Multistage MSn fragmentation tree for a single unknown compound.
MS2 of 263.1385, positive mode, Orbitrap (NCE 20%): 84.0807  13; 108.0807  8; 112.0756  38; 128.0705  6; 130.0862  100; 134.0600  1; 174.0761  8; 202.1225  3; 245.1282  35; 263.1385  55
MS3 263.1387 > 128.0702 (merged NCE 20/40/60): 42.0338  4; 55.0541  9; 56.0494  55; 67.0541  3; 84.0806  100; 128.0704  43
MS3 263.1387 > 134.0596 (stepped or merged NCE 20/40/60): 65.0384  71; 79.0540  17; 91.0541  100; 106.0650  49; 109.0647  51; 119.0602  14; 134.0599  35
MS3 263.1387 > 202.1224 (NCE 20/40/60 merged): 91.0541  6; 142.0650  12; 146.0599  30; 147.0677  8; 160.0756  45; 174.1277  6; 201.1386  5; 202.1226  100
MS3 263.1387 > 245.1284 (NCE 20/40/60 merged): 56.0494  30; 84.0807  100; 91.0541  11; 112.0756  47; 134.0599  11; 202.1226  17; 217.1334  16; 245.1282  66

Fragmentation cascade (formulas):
C14H19N2O3+ -(C8H9NO)-> C6H10NO2+
C14H19N2O3+ -(C6H11NO2)-> C8H8NO+
C14H19N2O3+ -(CH3NO2)-> C13H16NO+
C14H19N2O3+ -(H2O)-> C14H17N2O2+
By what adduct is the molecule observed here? [M+H]+. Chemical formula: C14H18N2O3. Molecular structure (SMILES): Cc1cccc(NC(=O)N2CCCC(C(=O)O)C2)c1.
